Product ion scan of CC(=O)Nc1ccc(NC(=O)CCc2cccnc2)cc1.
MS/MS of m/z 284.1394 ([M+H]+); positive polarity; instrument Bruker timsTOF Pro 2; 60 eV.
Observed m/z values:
78.0339; 0.21
80.0496; 0.15
92.0498; 0.48
93.0577; 0.49
106.0656; 1.00
108.0685; 0.25
109.0760; 0.17
134.0601; 0.25
Collision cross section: 159.4
